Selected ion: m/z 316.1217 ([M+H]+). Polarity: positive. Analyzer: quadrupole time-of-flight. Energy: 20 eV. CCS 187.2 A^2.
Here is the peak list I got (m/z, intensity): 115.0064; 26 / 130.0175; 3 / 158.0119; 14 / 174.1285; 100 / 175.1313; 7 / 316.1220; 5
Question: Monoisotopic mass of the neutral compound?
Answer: 315.1138
Question: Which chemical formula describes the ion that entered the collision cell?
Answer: C17H19ClN3O+
Question: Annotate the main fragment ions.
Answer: 174.1285 C12H16N+; 158.0119 C5H5ClN3O+; 130.0175 C4H5ClN3+; 115.0064 C4H4ClN2+
Question: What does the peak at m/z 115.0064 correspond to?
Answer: C4H4ClN2+
Question: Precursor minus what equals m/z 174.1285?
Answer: C5H3ClN2O
Question: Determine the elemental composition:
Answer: C17H18ClN3O
Question: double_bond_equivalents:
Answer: 10
Question: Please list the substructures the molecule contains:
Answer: amide; benzene ring; pyrimidine; aryl chloride
Question: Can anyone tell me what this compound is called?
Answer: 5-chloro-N-[6-(propan-2-yl)-2,3-dihydro-1H-inden-1-yl]pyrimidine-4-carboxamide
Question: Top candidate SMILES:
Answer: CC(C)c1ccc2c(c1)C(NC(=O)c1ncncc1Cl)CC2
